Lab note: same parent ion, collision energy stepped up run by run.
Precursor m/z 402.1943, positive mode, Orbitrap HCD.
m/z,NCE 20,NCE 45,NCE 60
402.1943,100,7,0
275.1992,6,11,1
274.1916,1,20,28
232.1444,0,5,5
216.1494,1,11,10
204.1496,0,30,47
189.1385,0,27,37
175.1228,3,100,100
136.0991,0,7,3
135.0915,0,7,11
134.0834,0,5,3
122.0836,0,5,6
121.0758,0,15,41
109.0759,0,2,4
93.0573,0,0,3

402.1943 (C22H29ClN3O2+) rules the low-energy spectrum, and 175.1228 (C11H15N2+) rules the high-energy one.
Question: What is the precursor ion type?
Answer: [M+H]+
Question: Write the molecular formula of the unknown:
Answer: C22H28ClN3O2
Question: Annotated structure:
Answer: Cc1cc(N2CCC(CNC(=O)C(C)(C)Oc3ccc(Cl)cc3)CC2)ccn1
